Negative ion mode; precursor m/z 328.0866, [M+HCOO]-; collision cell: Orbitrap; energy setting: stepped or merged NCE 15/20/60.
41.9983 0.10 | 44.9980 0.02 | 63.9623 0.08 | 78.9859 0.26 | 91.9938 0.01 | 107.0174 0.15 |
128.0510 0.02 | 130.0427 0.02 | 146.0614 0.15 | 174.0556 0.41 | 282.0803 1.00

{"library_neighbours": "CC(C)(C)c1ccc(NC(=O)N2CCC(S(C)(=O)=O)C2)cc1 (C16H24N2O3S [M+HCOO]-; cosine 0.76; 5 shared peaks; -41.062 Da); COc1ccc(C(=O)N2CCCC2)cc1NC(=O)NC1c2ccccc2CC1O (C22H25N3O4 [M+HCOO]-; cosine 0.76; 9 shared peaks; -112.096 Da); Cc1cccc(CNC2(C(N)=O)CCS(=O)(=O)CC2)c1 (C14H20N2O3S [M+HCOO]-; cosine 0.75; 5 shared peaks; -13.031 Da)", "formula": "C13H17NO4S", "fragments": "282.0803 C13H16NO4S-; 174.0556 C10H8NO2-; 146.0614 C9H8NO-; 107.0174 C3H7O2S-; 78.9859 CH3O2S-; 63.9623 O2S-; 41.9983 CNO-", "smiles": "C(C)(C(=O)NC1c2ccccc2CC1O)S(C)(=O)=O"}
